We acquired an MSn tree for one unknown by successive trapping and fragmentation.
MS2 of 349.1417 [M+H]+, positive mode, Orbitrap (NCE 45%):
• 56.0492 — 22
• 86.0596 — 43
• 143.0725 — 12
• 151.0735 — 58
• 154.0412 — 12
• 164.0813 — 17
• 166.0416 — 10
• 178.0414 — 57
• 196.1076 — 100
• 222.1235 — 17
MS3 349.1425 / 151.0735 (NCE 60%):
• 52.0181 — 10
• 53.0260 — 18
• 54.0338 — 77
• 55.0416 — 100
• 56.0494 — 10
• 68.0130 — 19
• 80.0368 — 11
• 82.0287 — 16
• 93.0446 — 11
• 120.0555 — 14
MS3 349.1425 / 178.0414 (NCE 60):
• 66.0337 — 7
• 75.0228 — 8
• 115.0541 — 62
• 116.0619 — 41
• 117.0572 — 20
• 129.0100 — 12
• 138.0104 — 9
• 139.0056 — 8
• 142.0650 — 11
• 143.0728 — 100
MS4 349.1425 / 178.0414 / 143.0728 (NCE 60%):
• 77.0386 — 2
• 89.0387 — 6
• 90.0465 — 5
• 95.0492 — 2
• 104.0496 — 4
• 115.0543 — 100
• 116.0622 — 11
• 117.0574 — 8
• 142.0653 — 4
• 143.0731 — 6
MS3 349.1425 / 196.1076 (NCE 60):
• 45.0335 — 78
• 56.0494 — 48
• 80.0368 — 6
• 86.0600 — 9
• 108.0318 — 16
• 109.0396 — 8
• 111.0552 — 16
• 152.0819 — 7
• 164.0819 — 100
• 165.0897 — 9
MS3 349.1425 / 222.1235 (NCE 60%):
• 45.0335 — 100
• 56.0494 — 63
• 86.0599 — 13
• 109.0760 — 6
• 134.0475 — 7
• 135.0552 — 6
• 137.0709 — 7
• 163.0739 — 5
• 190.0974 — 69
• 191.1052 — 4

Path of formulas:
C17H22ClN4O2+, minus C7H13N3O2 gives C10H9ClN+, minus Cl gives C10H9N+
C17H22ClN4O2+, minus C8H8ClN gives C9H14N3O2+
C17H22ClN4O2+, minus C6H6ClN gives C11H16N3O2+
FORMULA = C17H21ClN4O2
SMILES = COCc1nc(OC)cc(N2CCN(c3cccc(Cl)c3)CC2)n1
